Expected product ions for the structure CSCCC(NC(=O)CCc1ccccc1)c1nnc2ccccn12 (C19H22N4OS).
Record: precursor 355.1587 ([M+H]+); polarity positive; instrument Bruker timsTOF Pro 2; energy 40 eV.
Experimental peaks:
idx | Mass | Abund
1 | 120.057 | 100
2 | 146.072 | 36
3 | 206.075 | 15
4 | 105.071 | 11
5 | 104.054 | 5
6 | 93.045 | 4
7 | 223.101 | 3
8 | 91.055 | 2
9 | 158.072 | 2
Ion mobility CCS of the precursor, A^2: 180.3
